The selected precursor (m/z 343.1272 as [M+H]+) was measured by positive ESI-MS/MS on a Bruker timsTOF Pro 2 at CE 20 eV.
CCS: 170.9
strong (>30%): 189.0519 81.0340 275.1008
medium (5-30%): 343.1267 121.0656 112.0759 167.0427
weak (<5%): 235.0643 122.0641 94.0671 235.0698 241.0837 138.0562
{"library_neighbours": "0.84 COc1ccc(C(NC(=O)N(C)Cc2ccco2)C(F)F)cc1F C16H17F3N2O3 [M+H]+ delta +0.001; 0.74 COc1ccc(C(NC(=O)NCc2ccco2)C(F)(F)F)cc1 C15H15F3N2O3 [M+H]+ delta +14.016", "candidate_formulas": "C16H17F3N2O3 (+2.3 ppm), C21H23ClS (-2.9 ppm), C14H19F5N2S (+3.0 ppm), C10H18F3N6O2P (+5.3 ppm), C10H20ClFN6O4 (-5.7 ppm); 76 CHNOPSFCl formulas within 10 ppm", "formula": "C16H17F3N2O3", "smiles": "COc1ccc(C(NC(=O)N(C)Cc2ccco2)C(F)(F)F)cc1"}
